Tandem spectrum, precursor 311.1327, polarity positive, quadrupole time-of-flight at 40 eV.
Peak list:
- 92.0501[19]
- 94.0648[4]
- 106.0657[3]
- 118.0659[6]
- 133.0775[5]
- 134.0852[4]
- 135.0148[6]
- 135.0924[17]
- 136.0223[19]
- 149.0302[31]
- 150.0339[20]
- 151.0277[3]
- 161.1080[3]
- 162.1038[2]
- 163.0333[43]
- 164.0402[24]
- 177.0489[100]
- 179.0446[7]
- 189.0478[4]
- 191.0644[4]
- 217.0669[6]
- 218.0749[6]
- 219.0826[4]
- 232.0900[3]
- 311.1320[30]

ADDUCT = [M+H]+
FORMULA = C17H18N4S
NAME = 1-[(pyridin-2-yl)methyl]-4-{thieno[3,2-b]pyridin-7-yl}piperazine
SMILES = c1ccc(CN2CCN(c3ccnc4ccsc34)CC2)nc1
